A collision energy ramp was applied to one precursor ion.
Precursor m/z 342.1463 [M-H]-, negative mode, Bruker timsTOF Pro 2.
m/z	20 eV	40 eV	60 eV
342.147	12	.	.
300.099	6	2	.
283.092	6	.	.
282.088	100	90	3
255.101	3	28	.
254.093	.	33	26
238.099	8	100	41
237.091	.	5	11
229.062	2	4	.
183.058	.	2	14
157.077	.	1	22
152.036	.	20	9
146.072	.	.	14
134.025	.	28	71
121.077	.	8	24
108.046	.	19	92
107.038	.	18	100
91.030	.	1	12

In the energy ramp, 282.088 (C15H12N3O3-) starts as the base peak and 107.038 (C6H5NO-) ends as it.
Q: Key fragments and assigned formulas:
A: 282.088 C15H12N3O3-; 254.093 C14H12N3O2-; 238.099 C14H12N3O-; 152.036 C7H6NO3-; 146.072 C8H8N3-; 134.025 C7H4NO2-; 121.077 C7H9N2-; 108.046 C6H6NO-
Q: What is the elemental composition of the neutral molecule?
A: C18H21N3O4
Q: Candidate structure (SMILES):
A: CC(C)Oc1ccc(C(=O)O)cc1NC(=O)c1n[nH]c2c1CCCC2
Q: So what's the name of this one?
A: 4-(propan-2-yloxy)-3-(4,5,6,7-tetrahydro-1H-indazole-3-amido)benzoic acid
